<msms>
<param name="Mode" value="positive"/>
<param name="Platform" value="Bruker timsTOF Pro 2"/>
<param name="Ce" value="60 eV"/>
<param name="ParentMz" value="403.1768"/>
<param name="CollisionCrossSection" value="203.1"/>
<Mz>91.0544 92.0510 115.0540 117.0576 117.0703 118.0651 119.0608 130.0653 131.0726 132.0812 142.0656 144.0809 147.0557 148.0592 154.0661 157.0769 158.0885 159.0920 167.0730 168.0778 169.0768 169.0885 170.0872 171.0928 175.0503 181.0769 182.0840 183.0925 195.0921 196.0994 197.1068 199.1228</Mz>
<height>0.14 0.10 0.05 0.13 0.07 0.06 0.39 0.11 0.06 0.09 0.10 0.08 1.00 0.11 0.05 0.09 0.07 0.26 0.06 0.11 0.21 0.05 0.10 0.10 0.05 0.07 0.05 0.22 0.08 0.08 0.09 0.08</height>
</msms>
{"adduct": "[M+H]+", "formula": "C23H22N4O3", "groups": "amide, lactam, benzene ring, pyrazole", "smiles": "Cc1ccccc1-n1nccc1C1OCCC1C(=O)Nc1ccc2c(c1)CC(=O)N2", "name": "(2S,3S)-2-[1-(2-methylphenyl)-1H-pyrazol-5-yl]-N-(2-oxo-2,3-dihydro-1H-indol-5-yl)oxolane-3-carboxamide"}
